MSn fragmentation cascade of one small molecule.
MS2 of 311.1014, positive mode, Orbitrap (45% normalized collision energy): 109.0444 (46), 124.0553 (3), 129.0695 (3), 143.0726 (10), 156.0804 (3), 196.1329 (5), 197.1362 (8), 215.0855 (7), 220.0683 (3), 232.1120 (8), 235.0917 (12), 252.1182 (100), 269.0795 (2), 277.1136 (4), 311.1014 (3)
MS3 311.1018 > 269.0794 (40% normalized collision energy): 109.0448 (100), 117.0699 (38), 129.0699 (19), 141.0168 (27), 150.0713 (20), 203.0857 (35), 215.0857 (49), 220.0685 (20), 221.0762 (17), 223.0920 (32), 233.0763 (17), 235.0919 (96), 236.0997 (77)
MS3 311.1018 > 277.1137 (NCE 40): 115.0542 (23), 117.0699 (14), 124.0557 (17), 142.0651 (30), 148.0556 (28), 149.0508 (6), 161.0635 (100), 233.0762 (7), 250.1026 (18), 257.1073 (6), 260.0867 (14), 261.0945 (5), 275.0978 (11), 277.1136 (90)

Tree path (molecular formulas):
C18H16FN2S+ -(CH2N2)-> C17H14FS+
C18H16FN2S+ -(H2S)-> C18H14FN2+
{"adduct": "[M+H]+", "formula": "C18H15FN2S", "smiles": "Fc1ccc(C2NC(=S)NC3=C2CCc2ccccc23)cc1"}
